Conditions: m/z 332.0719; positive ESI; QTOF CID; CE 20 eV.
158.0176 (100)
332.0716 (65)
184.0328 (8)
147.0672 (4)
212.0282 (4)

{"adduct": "[M+H]+", "formula": "C15H11ClFN5O", "smiles": "N#Cc1cnc(NC2CCN(c3ccc(F)c(Cl)c3)C2=O)cn1", "name": "5-{[1-(3-chloro-4-fluorophenyl)-2-oxopyrrolidin-3-yl]amino}pyrazine-2-carbonitrile"}
